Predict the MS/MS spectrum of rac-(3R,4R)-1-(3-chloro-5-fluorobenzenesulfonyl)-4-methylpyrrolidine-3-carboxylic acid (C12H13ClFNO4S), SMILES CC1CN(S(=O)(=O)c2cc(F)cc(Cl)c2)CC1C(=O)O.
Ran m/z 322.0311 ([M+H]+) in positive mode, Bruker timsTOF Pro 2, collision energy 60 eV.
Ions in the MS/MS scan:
|mass|Height %|
|:-:|:-:|
|74.0158|3|
|83.0495|2|
|94.0181|2|
|94.0211|4|
|94.0241|3|
|95.0257|4|
|108.9840|31|
|128.0723|2|
|128.9908|100|
|156.9965|8|
Ion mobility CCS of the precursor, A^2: 164.3
